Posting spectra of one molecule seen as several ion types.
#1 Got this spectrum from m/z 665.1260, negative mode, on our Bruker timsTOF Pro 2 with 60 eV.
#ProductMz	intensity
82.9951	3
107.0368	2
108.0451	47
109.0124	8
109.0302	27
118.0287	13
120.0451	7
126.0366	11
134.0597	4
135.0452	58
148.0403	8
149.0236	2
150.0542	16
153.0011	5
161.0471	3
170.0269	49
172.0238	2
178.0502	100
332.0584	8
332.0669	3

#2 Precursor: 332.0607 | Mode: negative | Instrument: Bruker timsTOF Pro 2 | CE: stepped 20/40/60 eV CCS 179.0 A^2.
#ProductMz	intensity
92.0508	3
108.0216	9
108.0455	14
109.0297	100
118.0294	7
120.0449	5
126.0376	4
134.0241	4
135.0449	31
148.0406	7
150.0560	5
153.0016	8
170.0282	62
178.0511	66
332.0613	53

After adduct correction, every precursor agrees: 333.0666 from 665.1260 as [2M-H]-, 333.0680 from 332.0607 as [M-H]-.
Which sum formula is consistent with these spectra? C16H15NO5S
Top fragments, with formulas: from the [M-H]- precursor, 178.0511 C9H8NO3-, 170.0282 C7H8NO2S-, 135.0449 C8H7O2-, 109.0297 C6H5O2-, 108.0216 C6H4O2-
Known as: 3-[(2,3-dihydro-1,4-benzodioxin-2-yl)formamido]-3-(thiophen-2-yl)propanoic acid
Structure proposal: O=C(O)CC(NC(=O)C1COc2ccccc2O1)c1cccs1
